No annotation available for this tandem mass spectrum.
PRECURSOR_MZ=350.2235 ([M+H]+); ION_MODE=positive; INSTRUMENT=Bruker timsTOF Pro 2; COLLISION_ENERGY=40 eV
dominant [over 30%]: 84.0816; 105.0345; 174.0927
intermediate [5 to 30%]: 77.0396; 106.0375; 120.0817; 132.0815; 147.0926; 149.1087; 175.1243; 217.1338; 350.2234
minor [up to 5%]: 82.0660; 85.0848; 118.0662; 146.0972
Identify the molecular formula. C22H27N3O. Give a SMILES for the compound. O=C(c1ccccc1)N1CCC(CN2CCC(Nc3ccccc3)C2)C1.
